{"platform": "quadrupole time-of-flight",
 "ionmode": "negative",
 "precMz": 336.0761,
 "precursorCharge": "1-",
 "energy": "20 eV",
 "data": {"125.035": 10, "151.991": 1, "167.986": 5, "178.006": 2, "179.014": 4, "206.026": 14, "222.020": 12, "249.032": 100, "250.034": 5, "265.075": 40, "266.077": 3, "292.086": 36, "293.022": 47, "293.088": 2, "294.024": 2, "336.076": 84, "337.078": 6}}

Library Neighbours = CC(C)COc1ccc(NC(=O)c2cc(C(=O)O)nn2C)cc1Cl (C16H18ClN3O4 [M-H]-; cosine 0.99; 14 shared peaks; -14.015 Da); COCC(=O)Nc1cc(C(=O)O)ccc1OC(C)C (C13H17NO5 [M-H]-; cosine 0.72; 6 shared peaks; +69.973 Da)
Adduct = [M-H]-
Neutral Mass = 337.0829
Formula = C15H16ClN3O4
Fragments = 293.022 C12H8ClN3O4-; 292.086 C14H15ClN3O2-; 125.035 C5H5N2O2-
Neutral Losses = CO2 (carbon dioxide) to 292.086
Smiles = CCCOc1ccc(NC(=O)c2cc(C(=O)O)nn2C)cc1Cl
